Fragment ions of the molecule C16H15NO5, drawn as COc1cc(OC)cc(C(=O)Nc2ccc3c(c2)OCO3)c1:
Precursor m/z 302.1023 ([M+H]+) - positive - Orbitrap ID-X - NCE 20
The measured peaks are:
119.085 2
139.075 12 C8H11O2+
164.034 2 C8H6NO3+
165.055 40 C9H9O3+
302.102 100 C16H16NO5+
